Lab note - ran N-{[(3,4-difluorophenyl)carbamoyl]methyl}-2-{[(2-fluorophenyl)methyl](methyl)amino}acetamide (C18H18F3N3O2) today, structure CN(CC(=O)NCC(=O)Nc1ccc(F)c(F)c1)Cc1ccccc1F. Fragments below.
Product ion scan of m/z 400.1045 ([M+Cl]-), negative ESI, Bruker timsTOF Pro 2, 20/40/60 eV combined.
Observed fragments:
mz | I(rel) | Ion
128.0319 | 27 | C6H4F2N-
185.0534 | 53 | C8H7F2N2O-
364.1274 | 100 | C18H17F3N3O2-
Collision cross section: 189.2
